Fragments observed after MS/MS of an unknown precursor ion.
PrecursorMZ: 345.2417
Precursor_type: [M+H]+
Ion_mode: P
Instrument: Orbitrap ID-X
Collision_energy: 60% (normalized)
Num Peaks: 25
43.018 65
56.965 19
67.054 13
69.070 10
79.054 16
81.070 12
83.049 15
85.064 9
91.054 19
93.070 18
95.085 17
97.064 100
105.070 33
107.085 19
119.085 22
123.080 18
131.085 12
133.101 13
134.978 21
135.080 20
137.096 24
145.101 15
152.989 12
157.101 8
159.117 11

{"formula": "C22H32O3", "groups": "ketone; alcohol; steroid-type tetracycle", "smiles": "C12(C)CC(O)C3C(CC(C)C4=CC(=O)CCC43C)C1CCC2C(C)=O", "name": "medrysone"}
